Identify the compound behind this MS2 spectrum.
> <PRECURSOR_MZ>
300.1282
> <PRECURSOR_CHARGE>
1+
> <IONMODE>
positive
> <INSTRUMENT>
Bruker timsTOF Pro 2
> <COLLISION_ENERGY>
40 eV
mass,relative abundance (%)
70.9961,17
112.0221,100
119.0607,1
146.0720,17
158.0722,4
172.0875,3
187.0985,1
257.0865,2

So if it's [M+H]+, the molecule itself is 300.1282 - 1.0073 = 299.1209 Da.
Of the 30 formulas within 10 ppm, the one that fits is C15H17N5S (+1.5 ppm, RDBE 10).
Fragment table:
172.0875 C10H10N3+, loss of C5H8N2S
158.0722 C9H8N3+, loss of C6H10N2S
146.0720 C8H8N3+, loss of C7H10N2S
112.0221 C5H6NS+, loss of C10H12N4
Final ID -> Cc1nc(CN2CCN(c3ncccc3C#N)CC2)cs1 | C15H17N5S
